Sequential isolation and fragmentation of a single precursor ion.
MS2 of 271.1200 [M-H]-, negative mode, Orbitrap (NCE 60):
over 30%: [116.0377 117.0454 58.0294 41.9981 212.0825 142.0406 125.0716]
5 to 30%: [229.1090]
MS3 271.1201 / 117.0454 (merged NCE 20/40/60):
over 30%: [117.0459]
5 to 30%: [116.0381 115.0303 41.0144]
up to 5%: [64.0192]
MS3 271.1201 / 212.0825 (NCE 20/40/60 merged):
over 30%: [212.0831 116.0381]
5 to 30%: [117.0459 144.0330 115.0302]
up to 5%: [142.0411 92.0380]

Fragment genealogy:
C14H15N4O2-, minus C7H10N2O2 gives C7H5N2-
C14H15N4O2-, minus C2H5NO gives C12H10N3O-
{"formula": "C14H16N4O2", "smiles": "CC(=O)NC1CCN(C(=O)c2ccc3nc[nH]c3c2)C1"}
